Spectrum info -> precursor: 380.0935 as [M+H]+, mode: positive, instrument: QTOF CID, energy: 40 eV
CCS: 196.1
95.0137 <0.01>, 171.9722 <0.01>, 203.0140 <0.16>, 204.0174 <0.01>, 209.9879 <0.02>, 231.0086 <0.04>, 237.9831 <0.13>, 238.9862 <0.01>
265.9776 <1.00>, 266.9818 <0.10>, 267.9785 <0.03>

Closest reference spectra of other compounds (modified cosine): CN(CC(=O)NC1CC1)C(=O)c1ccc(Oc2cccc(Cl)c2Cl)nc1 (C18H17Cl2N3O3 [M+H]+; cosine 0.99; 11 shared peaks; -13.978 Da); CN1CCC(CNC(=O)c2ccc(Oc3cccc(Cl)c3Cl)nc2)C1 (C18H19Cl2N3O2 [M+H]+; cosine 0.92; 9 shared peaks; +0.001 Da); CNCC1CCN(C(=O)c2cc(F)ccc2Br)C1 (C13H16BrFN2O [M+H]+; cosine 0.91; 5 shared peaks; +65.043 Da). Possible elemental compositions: C18H19Cl2N3O2 (+2.1 ppm), C11H15F2N7O4S (-3.2 ppm), C12H16F6N3O2P (-5.8 ppm), C14H17N7O2S2 (-6.0 ppm), C8H23Cl2N9S2 (-8.6 ppm); 145 CHNOPSFCl formulas within 10 ppm. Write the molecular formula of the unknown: C18H19Cl2N3O2. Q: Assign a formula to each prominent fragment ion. 265.9776 C12H6Cl2NO2+, 237.9831 C11H6Cl2NO+. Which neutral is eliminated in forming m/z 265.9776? C6H14N2. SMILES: CNCC1CCN(C(=O)c2ccc(Oc3cccc(Cl)c3Cl)nc2)C1.
